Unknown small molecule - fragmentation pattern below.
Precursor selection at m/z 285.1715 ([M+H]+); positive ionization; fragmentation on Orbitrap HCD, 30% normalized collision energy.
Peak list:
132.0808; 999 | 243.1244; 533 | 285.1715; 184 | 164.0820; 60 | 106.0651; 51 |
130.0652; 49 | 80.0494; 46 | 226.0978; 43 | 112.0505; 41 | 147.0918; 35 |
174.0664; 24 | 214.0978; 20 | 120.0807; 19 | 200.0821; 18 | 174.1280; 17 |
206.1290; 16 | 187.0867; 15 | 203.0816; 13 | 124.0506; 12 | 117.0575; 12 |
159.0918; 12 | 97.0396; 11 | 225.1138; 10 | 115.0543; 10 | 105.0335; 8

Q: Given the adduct [M+H]+, what is the neutral mass? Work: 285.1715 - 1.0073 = 284.1642 Da.
8 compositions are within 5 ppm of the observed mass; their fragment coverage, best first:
C16H20N4O +1.8 ppm, 99%
C8H22ClFN8 +0.8 ppm, 83%
C13H21FN4O2 -2.2 ppm, 64%
C14H25N2O2P -4.0 ppm, 58%
C16H20N4O explains m/z 97.0396 as C4H5N2O+, a fragment for which C8H22ClFN8 has no subformula.
Fragments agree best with C16H20N4O, which has 9 rings plus double bonds and a +1.8 ppm error.
The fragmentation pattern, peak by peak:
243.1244 C13H15N4O+, loss of propene (C3H6)
164.0820 C8H10N3O+, loss of C8H11N
132.0808 C9H10N+, loss of C7H11N3O
130.0652 C9H8N+, loss of C7H13N3O
106.0651 C7H8N+, loss of C9H13N3O
Possible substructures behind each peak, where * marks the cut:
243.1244 *Oc1nccnc1N1CCCC1c1cccnc1
132.0808 *CCCC(*)c1cccnc1
130.0652 *CCCC(*)c1cccnc1
106.0651 *CC(*)c1cccnc1
In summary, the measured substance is CC(C)Oc1nccnc1N1CCCC1c1cccnc1, of composition C16H20N4O.
